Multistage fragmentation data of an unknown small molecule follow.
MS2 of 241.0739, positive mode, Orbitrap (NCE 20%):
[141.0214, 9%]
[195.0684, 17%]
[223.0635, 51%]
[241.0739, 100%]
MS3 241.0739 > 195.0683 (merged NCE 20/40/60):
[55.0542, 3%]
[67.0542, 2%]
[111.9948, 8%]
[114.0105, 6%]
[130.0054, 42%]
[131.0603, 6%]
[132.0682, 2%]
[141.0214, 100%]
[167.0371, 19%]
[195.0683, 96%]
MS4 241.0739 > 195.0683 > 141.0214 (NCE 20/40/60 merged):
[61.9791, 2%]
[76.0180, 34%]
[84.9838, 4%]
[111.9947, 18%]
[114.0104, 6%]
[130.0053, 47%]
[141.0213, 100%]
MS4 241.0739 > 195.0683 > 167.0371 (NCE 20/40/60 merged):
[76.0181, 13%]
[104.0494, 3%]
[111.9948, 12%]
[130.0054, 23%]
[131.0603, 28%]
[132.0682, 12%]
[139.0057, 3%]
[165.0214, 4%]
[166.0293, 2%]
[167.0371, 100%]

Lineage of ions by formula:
C11H14ClN2O2+ -(CH2O2)-> C10H12ClN2+ -(C4H6)-> C6H6ClN2+
C11H14ClN2O2+ -(CH2O2)-> C10H12ClN2+ -(C2H4)-> C8H8ClN2+
Adduct	[M+H]+
Formula	C11H13ClN2O2
Smiles	O=C(O)C1CCN(c2ccc(Cl)cn2)CC1
